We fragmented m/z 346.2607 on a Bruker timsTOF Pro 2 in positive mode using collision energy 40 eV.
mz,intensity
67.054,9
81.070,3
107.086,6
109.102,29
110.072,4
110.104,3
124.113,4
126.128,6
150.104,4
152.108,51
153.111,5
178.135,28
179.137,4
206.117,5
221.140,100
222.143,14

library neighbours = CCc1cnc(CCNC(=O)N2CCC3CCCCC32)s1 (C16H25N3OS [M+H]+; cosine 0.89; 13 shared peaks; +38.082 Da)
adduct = [M+H]+
neutral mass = 345.2529
candidate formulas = C19H31N5O (+1.6 ppm), C18H36ClN3O (-3.7 ppm), C18H35NO5 (+5.5 ppm), C16H35N5OS (-8.1 ppm); 9 CHNOPSFCl formulas within 10 ppm
formula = C19H31N5O
fragments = 221.140 C11H17N4O+, 178.135 C10H16N3+, 152.108 C9H14NO+, 109.102 C8H13+, 67.054 C5H7+
rdbe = 7
groups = urea, piperidine, pyrrolidine, pyrazole
smiles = Cc1cc(N2CCCC(NC(=O)N3CCC4CCCCC43)C2)n(C)n1
